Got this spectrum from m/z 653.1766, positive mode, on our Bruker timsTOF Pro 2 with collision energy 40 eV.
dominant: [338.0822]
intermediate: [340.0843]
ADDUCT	[2M+Na]+
FORMULA	C14H18FNO4S
PRECURSOR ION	C28H36F2N2NaO8S2+
SMILES	Cc1cc(F)cc(C)c1S(=O)(=O)N(CCC(=O)O)C1CC1
